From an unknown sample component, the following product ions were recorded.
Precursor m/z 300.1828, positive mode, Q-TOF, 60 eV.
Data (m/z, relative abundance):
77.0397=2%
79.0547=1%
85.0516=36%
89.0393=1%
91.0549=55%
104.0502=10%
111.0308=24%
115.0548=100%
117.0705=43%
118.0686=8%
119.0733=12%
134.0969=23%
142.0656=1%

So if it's [M+H]+, the molecule itself is 300.1828 - 1.0073 = 299.1755 Da.
10 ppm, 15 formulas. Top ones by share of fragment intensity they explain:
C13H22FN5O2 -0.8 ppm, 65%
C14H26N3O2P -2.5 ppm, 47%
C16H21N5O +3.1 ppm, 97%
C13H25N5OS -8.2 ppm, 68%
The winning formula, C16H21N5O, shows a +3.1 ppm deviation and RDBE 9.
My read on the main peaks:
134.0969 C9H12N+, loss of C7H10N4O
119.0733 C8H9N+, loss of C8H13N4O
117.0705 C9H9+, loss of C7H13N5O
115.0548 C9H7+, loss of C7H15N5O
111.0308 C3H3N4O+, loss of C13H19N
104.0502 C7H6N+, loss of C9H16N4O
91.0549 C7H7+, loss of C9H15N5O
85.0516 C2H5N4+, loss of C14H17NO
In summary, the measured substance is CC(C)(C)n1cnc(NC(=O)NC2(c3ccccc3)CC2)n1, of composition C16H21N5O.
